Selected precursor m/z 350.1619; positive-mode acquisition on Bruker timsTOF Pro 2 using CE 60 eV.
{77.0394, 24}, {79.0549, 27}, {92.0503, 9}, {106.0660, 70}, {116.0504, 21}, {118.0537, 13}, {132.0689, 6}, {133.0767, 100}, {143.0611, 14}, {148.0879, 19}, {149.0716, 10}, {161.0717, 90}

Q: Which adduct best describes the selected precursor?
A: [M+H]+
Q: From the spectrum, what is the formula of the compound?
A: C19H19N5O2
Q: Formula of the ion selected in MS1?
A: C19H20N5O2+
Q: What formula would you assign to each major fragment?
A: 161.0717 C9H9N2O+, 148.0879 C8H10N3+, 143.0611 C9H7N2+, 133.0767 C8H9N2+, 118.0537 C7H6N2+, 116.0504 C8H6N+, 106.0660 C7H8N+, 77.0394 C6H5+
Q: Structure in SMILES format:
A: Cc1ccc(-c2noc(CCc3c(C)[nH]c(=O)c(C#N)c3C)n2)nc1C
